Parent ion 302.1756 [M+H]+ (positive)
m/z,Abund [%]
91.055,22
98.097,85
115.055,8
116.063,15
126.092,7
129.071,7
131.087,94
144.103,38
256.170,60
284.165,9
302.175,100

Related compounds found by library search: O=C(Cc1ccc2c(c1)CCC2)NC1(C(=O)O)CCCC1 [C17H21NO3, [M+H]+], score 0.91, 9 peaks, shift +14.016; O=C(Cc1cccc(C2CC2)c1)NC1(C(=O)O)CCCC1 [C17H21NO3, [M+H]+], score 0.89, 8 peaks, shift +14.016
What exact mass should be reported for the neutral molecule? 301.1678
Which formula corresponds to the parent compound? C18H23NO3
Neutral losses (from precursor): H2O (water) to 284.165, CH2O2 (formic acid (or H2O + CO)) to 256.170
What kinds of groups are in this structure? carboxylic acid; amide; benzene ring; piperidine
Compound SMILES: CC1(C(=O)O)CCCN(C(=O)Cc2ccc3c(c2)CCC3)C1
MS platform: Bruker timsTOF Pro 2
Energy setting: stepped 20/40/60 eV
Collision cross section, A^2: 173.5
